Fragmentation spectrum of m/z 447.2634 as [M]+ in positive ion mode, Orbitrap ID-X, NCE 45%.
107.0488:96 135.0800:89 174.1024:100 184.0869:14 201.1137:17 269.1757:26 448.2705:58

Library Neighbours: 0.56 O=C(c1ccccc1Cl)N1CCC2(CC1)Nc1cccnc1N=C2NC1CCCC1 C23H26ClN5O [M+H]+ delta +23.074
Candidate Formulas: C17H35FN9O2P (+0.9 ppm), C26H33N5O2 (+1.2 ppm), C20H40F3NO4S (+2.1 ppm), C22H41NO6S (-3.4 ppm), C18H38ClN9S (-4.5 ppm); 37 CHNOPSFCl formulas within 5 ppm
Formula: C26H33N5O2
Fragments: 269.1757 C16H21N4+; 201.1137 C11H13N4+; 184.0869 C11H10N3+; 174.1024 C10H12N3+; 135.0800 C9H11O+; 107.0488 C7H7O+
